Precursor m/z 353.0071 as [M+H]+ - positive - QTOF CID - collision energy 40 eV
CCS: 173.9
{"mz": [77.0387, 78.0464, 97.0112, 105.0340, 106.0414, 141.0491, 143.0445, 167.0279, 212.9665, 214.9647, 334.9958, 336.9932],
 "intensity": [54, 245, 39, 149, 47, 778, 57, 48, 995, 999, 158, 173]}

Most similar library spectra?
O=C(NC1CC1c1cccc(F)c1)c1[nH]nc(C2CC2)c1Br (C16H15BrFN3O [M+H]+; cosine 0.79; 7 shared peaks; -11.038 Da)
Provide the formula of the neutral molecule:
C13H13BrN4OS
Annotate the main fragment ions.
334.9958 C13H12BrN4S+; 212.9665 C7H6BrN2O+; 167.0279 C7H7N2OS+; 141.0491 C6H9N2S+
Which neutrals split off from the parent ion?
H2O (water) to 334.9958
Canonical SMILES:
O=C(Nc1nc2c(s1)CCC2)c1[nH]nc(C2CC2)c1Br
